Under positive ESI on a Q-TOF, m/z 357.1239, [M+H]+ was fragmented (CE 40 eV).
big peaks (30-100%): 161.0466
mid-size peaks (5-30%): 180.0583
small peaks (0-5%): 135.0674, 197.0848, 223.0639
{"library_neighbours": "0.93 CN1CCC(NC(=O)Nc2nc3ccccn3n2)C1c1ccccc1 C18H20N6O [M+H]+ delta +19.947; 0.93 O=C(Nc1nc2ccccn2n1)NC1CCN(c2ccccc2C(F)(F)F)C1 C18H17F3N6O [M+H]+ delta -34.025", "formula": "C17H17ClN6O", "fragments": "180.0583 C10H11ClN+; 161.0466 C7H5N4O+; 135.0674 C6H7N4+", "groups": "aniline nitrogen; urea; benzene ring; pyridine; pyrrolidine; aryl chloride", "smiles": "O=C(Nc1nc2ccccn2n1)NC1CCN(c2cccc(Cl)c2)C1", "name": "3-[1-(3-chlorophenyl)pyrrolidin-3-yl]-1-{[1,2,4]triazolo[1,5-a]pyridin-2-yl}urea"}
